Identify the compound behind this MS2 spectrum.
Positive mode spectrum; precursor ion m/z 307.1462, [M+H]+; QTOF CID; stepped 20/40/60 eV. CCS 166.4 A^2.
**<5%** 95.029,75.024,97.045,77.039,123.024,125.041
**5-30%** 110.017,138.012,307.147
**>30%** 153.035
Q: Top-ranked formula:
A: C16H19FN2O3
Q: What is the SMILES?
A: COc1cccc(F)c1C(=O)N1CCCC2C(=O)N(C)CC21
